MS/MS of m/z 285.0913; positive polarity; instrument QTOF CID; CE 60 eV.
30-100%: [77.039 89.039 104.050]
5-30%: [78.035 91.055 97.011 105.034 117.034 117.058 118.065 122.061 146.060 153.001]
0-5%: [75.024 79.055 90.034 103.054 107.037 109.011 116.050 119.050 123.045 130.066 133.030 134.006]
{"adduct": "[M+H]+", "formula": "C12H16N2O4S", "smiles": "Cc1c(C(=O)N2CC(C)(O)C2)cccc1S(N)(=O)=O", "name": "3-(3-hydroxy-3-methylazetidine-1-carbonyl)-2-methylbenzene-1-sulfonamide"}
